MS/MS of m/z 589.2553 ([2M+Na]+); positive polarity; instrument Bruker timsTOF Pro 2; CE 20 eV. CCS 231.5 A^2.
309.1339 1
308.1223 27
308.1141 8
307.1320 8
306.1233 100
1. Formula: C15H22ClNO2
